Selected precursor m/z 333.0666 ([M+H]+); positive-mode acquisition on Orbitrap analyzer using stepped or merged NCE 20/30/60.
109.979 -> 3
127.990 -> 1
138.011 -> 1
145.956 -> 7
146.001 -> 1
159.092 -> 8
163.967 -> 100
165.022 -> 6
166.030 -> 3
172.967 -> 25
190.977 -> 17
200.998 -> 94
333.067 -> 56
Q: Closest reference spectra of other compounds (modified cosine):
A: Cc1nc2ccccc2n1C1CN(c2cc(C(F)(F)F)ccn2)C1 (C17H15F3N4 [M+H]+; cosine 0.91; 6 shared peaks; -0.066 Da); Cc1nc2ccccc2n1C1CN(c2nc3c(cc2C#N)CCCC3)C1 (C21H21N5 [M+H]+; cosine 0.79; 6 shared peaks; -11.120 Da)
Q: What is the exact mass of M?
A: 332.0596
Q: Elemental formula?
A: C16H14Cl2N4
Q: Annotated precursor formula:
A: C16H15Cl2N4+
Q: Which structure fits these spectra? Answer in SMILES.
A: Cc1nc2ccccc2n1C1CN(c2ncc(Cl)cc2Cl)C1
